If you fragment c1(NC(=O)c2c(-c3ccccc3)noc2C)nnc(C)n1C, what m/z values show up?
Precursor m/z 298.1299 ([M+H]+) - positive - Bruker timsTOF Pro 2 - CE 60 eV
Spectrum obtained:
144.045 41 C9H6NO+
139.062 3 C5H7N4O+
116.050 33 C8H6N+
113.083 13 C4H9N4+
89.039 14
77.039 100 C6H5+
CCS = 165.3
